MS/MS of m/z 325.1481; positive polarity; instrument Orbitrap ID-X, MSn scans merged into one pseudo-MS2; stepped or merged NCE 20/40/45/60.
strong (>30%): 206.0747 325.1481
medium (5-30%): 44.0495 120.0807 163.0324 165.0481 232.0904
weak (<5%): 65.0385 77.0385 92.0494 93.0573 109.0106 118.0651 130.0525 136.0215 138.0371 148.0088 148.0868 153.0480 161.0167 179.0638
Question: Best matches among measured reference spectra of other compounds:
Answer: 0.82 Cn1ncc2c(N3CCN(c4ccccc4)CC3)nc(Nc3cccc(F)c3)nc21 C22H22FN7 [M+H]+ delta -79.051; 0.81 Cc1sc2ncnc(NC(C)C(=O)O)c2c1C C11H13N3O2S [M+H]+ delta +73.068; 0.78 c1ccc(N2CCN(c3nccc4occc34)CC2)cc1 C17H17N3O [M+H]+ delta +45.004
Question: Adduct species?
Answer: [M+H]+
Question: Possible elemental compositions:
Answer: C18H20N4S (-0.1 ppm), C17H22ClFN2O (+1.1 ppm), C17H24O4S (+4.0 ppm), C20H21ClN2 (+4.6 ppm), C15H26F2OS2 (+4.7 ppm); 22 CHNOPSFCl formulas within 5 ppm
Question: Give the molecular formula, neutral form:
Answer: C18H20N4S
Question: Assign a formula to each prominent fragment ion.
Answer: 232.0904 C12H14N3S+; 206.0747 C10H12N3S+; 165.0481 C8H9N2S+; 163.0324 C8H7N2S+; 44.0495 C2H6N+
Question: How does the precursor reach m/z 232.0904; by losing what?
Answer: C6H7N
Question: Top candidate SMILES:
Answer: N1(c2ncnc3sc(C)c(C)c23)CCN(c2ccccc2)CC1
